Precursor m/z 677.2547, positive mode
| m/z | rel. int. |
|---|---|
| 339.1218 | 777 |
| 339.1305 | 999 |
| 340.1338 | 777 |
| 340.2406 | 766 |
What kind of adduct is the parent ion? [2M+H]+. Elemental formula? C17H17F3N2O2. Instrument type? Bruker timsTOF Pro 2. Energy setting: 20 eV. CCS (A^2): 249.3.
